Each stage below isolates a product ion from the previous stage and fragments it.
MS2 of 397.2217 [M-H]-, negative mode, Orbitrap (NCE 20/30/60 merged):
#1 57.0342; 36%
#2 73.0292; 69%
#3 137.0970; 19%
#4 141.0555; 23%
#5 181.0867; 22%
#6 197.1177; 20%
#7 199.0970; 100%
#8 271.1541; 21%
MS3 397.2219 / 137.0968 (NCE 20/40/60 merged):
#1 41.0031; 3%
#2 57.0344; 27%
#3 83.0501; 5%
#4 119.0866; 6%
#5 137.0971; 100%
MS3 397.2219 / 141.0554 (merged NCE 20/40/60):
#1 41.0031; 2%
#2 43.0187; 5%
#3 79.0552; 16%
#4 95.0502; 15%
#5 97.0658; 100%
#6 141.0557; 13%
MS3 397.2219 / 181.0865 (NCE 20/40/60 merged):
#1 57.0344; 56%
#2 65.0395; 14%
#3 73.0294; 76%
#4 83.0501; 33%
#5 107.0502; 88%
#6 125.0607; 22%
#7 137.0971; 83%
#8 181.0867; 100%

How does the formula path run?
C21H33O7-, minus C12H20O6 gives C9H13O-
C21H33O7-, minus C14H24O4 gives C7H9O3-
C21H33O7-, minus C11H20O4 gives C10H13O3-
formula: C21H34O7
smiles: CCC(CC1CCC(C(C)C(=O)O)O1)OC(=O)C(C)C1CCC(CC(C)=O)O1
